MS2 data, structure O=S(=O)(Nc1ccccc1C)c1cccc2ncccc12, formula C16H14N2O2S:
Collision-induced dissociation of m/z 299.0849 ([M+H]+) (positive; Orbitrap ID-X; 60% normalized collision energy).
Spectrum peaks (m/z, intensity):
strong, 30-100% | 129.057 [C9H7N+]
medium, 5-30% | 105.057 [C7H7N+], 106.065 [C7H8N+], 107.073 [C7H9N+]
weak, 0-5% | 102.046, 161.047
